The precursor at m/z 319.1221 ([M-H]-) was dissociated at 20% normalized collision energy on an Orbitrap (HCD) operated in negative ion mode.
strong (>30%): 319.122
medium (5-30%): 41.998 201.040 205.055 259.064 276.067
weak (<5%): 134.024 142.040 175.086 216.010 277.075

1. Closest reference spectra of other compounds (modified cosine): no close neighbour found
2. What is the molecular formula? C15H20N4O2S
3. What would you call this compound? 5-(2-isopropoxyanilino)-6-(propylsulfanyl)-1,2,4-triazin-3(2H)-one
4. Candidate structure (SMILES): CCCSc1n[nH]c(=O)nc1Nc1ccccc1OC(C)C
